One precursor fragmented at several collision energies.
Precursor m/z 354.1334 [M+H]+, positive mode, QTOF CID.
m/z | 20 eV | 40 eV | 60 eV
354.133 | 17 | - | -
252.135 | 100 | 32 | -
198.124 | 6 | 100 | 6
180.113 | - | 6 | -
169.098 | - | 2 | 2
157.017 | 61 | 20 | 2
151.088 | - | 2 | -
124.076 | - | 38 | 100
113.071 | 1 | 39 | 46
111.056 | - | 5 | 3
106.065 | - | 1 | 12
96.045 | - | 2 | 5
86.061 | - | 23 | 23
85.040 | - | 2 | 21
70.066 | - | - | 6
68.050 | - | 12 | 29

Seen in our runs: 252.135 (C12H18N3O3+) tops the low-energy scan, 124.076 (C7H10NO+) tops the high-energy scan.
formula	C15H20ClN5O3
smiles	c1(Cl)cnn(CCC(=O)N2CC(O)C(Oc3cnn(CC)c3)C2)c1
